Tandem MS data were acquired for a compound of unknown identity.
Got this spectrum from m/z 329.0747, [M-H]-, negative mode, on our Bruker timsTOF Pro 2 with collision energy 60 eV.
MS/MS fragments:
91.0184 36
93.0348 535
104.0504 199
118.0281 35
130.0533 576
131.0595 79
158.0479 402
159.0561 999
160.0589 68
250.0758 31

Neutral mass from [M-H]-: 329.0747 + 1.0073 = 330.0820 Da.
85 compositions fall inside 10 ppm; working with C17H12F2N2O3 (+1.1 ppm; RDBE 12).
Peak-by-peak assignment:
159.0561 C9H7N2O-, loss of C8H4F2O2
158.0479 C9H6N2O-, loss of C8H5F2O2
130.0533 C8H6N2-, loss of C9H5F2O3
118.0281 C7H4NO-, loss of C10H7F2NO2
104.0504 C7H6N-, loss of C10H5F2NO3
93.0348 C6H5O-, loss of C11H6F2N2O2
91.0184 C6H3O-, loss of C11H8F2N2O2
Final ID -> c1cc(-c2cnco2)ccc1NC(=O)c1ccccc1OC(F)F | C17H12F2N2O3
